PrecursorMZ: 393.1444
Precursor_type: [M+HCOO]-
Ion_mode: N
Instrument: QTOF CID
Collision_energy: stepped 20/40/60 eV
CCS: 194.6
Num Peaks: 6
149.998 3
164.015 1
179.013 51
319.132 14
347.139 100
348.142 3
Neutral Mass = 348.1465
Precursor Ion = C17H22ClN6O3-
Fragments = 347.139 C16H20ClN6O-, 179.013 C7H4ClN4-
Neutral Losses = CH2O2 (formic acid from the adduct) to 347.139
Formula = C16H21ClN6O
Rdbe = 9
Groups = amide; tertiary amine; benzene ring; piperidine; aryl chloride
Name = 2-chloro-N-[2-(2-methylpiperidin-1-yl)ethyl]-4-(1H-1,2,3,4-tetrazol-1-yl)benzamide
Smiles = c1cc(C(=O)NCCN2CCCCC2C)c(Cl)cc1-n1cnnn1
